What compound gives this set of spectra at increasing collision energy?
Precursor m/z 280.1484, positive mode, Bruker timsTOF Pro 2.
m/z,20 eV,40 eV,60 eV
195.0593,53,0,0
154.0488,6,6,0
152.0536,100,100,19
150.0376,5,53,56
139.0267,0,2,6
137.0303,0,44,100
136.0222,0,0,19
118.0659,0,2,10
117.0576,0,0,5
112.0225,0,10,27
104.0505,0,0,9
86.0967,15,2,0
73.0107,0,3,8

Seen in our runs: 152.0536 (C8H10NS+) tops the low-energy scan, 137.0303 (C7H7NS+) tops the high-energy scan.
Precursor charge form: [M+H]+
Annotate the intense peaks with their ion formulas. 195.0593 C9H11N2OS+; 152.0536 C8H10NS+; 150.0376 C8H8NS+; 137.0303 C7H7NS+; 136.0222 C7H6NS+; 112.0225 C5H6NS+; 86.0967 C5H12N+
Q: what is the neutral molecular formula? C14H21N3OS
2D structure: N(C(=O)N(C)C1CCC1)C(c1ncc(C)s1)C1CC1
